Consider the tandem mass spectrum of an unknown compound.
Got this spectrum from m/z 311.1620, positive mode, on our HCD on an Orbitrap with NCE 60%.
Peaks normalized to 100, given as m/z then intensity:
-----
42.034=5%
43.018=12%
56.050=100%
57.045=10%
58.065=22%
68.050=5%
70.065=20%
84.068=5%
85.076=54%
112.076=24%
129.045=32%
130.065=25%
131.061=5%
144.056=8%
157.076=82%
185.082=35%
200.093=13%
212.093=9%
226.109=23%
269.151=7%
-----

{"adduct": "[M+H]+", "formula": "C16H18N6O", "smiles": "CC(=O)N1CCN(c2nn3c(C)nnc3c3ccccc23)CC1"}
